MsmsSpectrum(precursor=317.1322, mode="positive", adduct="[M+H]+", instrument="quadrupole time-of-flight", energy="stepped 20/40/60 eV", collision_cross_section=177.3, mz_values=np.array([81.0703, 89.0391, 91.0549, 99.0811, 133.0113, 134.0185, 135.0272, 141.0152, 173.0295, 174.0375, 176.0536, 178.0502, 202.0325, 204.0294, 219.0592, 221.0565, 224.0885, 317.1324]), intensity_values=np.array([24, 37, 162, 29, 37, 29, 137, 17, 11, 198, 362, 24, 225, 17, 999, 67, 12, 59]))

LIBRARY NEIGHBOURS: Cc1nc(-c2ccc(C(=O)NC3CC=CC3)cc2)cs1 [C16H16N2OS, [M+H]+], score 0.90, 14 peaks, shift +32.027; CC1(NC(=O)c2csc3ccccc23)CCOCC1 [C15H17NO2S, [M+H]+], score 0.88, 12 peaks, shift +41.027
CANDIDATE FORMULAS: C17H20N2O2S (+1.2 ppm), C16H22ClFO3 (+2.4 ppm), C16H25ClO2S (-4.6 ppm), C14H22Cl2N4 (+8.8 ppm); 51 CHNOPSFCl formulas within 10 ppm
FORMULA: C17H20N2O2S
PRECURSOR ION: C17H21N2O2S+
RDBE: 9
SMILES: Cc1nc(-c2cccc(C(=O)NC3(C)CCOCC3)c2)cs1
